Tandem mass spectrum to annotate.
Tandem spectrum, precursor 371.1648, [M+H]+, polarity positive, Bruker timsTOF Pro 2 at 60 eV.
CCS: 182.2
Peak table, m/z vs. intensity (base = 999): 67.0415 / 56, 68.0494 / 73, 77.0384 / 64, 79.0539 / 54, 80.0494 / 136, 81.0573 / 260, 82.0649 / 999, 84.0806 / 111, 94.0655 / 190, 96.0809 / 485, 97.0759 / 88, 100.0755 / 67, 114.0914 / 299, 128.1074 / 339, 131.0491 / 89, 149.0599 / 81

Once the [M+H]+ adduct is accounted for, M = 371.1648 - 1.0073 = 370.1575 Da.
Elemental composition C17H26N2O5S (+3.5 ppm, RDBE 6), picked from 83 formulas within 10 ppm.
Interpretation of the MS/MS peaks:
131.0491 C9H7O+, loss of C8H20N2O4S
128.1074 C7H14NO+, loss of C10H13NO4S
114.0914 C6H12NO+, loss of C11H15NO4S
96.0809 C6H10N+, loss of C11H17NO5S
94.0655 C6H8N+, loss of C11H19NO5S
84.0806 C5H10N+, loss of C12H17NO5S
82.0649 C5H8N+, loss of C12H19NO5S
81.0573 C5H7N+, loss of C12H20NO5S
80.0494 C5H6N+, loss of C12H21NO5S
The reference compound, COC1CC(CN(C)S(=O)(=O)c2cc(C(=O)O)c(C)cc2C)N(C)C1, has the formula C17H26N2O5S.
